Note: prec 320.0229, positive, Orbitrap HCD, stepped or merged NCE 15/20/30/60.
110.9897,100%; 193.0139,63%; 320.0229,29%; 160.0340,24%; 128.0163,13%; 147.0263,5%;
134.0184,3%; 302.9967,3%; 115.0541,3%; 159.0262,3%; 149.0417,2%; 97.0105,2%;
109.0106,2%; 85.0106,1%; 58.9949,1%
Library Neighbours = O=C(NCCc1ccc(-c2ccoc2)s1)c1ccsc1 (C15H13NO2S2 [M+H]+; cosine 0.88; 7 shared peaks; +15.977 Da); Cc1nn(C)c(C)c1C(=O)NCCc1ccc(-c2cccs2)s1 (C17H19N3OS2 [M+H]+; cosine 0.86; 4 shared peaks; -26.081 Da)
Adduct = [M+H]+
Formula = C15H13NOS3
Fragments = 193.0139 C10H9S2+; 128.0163 C5H6NOS+; 110.9897 C5H3OS+
Smiles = O=C(NCCc1ccc(-c2cccs2)s1)c1cccs1
